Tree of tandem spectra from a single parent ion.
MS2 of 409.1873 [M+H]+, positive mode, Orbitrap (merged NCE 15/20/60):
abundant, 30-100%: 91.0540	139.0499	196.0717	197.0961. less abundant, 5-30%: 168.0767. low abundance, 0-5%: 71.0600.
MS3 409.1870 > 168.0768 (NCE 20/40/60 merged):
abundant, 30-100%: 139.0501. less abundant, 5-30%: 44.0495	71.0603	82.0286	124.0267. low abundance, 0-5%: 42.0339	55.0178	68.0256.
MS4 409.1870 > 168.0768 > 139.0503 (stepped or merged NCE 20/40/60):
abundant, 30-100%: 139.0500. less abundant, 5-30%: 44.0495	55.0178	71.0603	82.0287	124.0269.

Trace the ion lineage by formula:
C22H25N4O4+ -(C15H15NO2)-> C7H10N3O2+ -(CH3N)-> C6H7N2O2+
- What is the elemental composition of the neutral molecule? C22H24N4O4
- Which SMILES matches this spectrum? COc1nn(C)cc1C(=O)NCC(=O)NCc1ccc(OCc2ccccc2)cc1
